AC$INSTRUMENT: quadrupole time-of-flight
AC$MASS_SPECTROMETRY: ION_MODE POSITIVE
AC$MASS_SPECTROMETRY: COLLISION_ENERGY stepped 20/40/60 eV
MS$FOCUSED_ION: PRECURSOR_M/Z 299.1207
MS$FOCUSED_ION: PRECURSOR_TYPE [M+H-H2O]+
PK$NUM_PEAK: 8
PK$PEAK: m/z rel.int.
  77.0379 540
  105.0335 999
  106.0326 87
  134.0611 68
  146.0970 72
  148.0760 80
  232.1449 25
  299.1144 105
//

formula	C17H17FN2O3
fragments	148.0760 C9H10NO+, 105.0335 C7H5O+, 77.0379 C6H5+
smiles	O=C(COc1ccccc1F)NCCNC(=O)c1ccccc1
name	2-(2-fluorophenoxy)-N-[2-(phenylformamido)ethyl]acetamide
